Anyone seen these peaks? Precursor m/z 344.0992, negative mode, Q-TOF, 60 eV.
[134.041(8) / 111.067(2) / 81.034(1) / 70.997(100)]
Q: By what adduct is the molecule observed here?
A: [M-H]-
Q: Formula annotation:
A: C16H16FN5OS
Q: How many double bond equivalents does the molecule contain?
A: 11
Q: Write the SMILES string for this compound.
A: Cc1nc(Cc2ccc(F)cc2)sc1C(=O)N(C)Cc1nnc[nH]1
